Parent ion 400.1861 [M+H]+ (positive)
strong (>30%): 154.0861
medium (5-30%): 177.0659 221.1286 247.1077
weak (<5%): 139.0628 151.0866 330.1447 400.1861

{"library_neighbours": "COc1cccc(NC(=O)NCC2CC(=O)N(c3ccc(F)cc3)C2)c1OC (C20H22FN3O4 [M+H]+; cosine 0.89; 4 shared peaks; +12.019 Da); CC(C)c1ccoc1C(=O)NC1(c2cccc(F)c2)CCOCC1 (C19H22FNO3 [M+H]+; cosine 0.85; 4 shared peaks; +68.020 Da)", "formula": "C21H25N3O5", "smiles": "N1(C)C(=O)C(C)(C)COc2ccc(NC(=O)Nc3cccc(OC)c3OC)cc21", "instrument": "Orbitrap ID-X", "collision_energy": "NCE 20%"}
